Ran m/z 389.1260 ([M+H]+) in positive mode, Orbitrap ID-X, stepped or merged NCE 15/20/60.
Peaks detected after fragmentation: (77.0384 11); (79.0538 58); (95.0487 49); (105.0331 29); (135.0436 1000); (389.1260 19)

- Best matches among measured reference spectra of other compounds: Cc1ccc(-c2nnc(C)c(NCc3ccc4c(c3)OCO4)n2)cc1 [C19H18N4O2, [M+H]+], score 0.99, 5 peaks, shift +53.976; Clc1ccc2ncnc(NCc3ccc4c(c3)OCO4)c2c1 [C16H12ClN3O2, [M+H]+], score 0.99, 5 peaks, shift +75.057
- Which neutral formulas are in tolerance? C17H23F2N2O2PS (+0.3 ppm), C20H21ClN2O4 (-0.7 ppm), C16H22FN2O6P (-3.2 ppm); 76 CHNOPSFCl formulas within 5 ppm
- Give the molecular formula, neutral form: C20H21ClN2O4
- Annotate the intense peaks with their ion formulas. 135.0436 C8H7O2+, 95.0487 C6H7O+, 79.0538 C6H7+
- Suggested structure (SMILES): O=C(COc1ccc(Cl)cc1)N1CCN(Cc2ccc3c(c2)OCO3)CC1
- So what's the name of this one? fipexide
